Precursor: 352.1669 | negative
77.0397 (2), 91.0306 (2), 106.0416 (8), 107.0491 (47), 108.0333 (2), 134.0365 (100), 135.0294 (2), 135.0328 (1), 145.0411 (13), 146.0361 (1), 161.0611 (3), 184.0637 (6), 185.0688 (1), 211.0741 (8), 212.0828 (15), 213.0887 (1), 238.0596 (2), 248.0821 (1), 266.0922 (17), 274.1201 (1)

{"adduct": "[M-H]-", "neutral_mass": "353.1739", "formula": "C20H23N3O3", "fragments": "266.0922 C15H12N3O2-, 212.0828 C12H10N3O-, 145.0411 C8H5N2O-, 134.0365 C6H4N3O-, 107.0491 C7H7O-", "name": "N-{5-[2-(oxan-4-yl)propanamido]pyridin-2-yl}benzamide", "smiles": "CC(C(=O)Nc1ccc(NC(=O)c2ccccc2)nc1)C1CCOCC1", "instrument": "Bruker timsTOF Pro 2", "collision_energy": "60 eV", "ccs": "197.7"}
